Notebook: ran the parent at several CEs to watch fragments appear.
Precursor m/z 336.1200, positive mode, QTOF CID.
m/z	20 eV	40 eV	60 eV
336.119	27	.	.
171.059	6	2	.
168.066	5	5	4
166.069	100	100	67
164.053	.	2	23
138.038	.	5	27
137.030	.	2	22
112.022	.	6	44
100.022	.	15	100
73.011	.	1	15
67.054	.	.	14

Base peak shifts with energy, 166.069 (C9H12NS+) first, then 100.022 (C4H6NS+) at the top of the ramp.
ADDUCT	[M+H]+
FORMULA	C16H21N3OS2
SMILES	Cc1csc(C2(NC(=O)CCc3scnc3C)CCCC2)n1
